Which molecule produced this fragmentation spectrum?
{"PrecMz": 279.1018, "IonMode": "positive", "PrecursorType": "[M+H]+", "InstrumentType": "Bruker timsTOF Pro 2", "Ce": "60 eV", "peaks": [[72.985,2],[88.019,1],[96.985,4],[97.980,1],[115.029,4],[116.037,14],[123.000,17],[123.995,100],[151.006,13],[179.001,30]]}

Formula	C13H15ClN4O
Smiles	CN1CCN(C(=O)c2n[nH]c3ccc(Cl)cc23)CC1
Name	5-chloro-3-(4-methylpiperazine-1-carbonyl)-1H-indazole
